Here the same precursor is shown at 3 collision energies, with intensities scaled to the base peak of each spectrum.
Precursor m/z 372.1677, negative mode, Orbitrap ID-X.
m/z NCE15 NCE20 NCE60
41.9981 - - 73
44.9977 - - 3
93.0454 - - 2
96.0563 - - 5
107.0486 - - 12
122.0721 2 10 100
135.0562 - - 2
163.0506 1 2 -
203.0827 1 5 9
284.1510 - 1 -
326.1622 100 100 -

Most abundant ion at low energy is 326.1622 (C17H20N5O2-); at high energy it is 122.0721 (C6H8N3-).
Identify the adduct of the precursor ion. [M+HCOO]-
Fragmentation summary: 326.1622 C17H20N5O2-; 122.0721 C6H8N3-; 107.0486 C5H5N3-; 41.9981 CNO-
Which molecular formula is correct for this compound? C17H21N5O2
2D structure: CCc1nc(C(C)NC(=O)c2ccc3c(c2)CCN3C(C)=O)n[nH]1
Annotated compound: 1-acetyl-N-[1-(5-ethyl-1H-1,2,4-triazol-3-yl)ethyl]-2,3-dihydro-1H-indole-5-carboxamide
